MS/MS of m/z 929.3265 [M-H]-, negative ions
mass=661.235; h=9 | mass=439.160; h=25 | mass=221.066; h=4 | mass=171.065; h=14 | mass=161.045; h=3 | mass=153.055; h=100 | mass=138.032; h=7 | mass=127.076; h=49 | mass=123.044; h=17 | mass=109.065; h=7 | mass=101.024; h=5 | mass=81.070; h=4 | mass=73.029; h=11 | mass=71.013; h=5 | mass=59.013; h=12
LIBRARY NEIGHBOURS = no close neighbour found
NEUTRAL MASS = 930.3369
FORMULA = C42H58O23
NAME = Gymnoside III
SMILES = CC(=O)OCC1OC(OC(CC(=O)OCc2ccc(OC3OC(CO)C(O)C(O)C3O)cc2)(CC(C)C)C(=O)OCc2ccc(OC3OC(CO)C(O)C(O)C3O)cc2)C(O)C(O)C1O
REPORTED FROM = Gymnadenia conopsea
INSTRUMENT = Orbitrap ID-X
COLLISION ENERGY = merged NCE 15/20/60
